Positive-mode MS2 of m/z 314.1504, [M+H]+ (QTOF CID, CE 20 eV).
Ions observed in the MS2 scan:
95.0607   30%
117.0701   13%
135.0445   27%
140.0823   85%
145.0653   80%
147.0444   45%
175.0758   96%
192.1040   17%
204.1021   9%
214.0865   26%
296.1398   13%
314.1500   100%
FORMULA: C17H19N3O3
SMILES: Cc1cnn(CC(=O)NCC2(c3ccc4c(c3)OCO4)CC2)c1
